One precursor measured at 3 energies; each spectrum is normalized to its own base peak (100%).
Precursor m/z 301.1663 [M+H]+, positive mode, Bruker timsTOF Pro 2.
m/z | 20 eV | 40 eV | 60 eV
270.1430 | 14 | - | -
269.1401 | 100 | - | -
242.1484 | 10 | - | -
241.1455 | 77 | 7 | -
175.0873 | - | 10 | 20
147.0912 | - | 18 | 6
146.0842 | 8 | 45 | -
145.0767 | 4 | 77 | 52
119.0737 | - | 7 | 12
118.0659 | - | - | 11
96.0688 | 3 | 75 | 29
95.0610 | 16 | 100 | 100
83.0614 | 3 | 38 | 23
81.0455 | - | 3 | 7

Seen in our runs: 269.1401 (C15H17N4O+) tops the low-energy scan, 95.0610 (C5H7N2+) tops the high-energy scan.
- Identify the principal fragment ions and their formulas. 269.1401 C15H17N4O+; 241.1455 C14H17N4+; 175.0873 C10H11N2O+; 146.0842 C9H10N2+; 145.0767 C9H9N2+; 119.0737 C8H9N+; 118.0659 C8H8N+; 96.0688 C5H8N2+
- Formula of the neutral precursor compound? C16H20N4O2
- What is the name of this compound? 1-(methoxymethyl)-6-{[(1-methyl-1H-imidazol-5-yl)methyl]amino}-1,2,3,4-tetrahydroquinolin-2-one
- Structure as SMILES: c1(CNc2ccc3c(c2)CCC(=O)N3COC)cncn1C
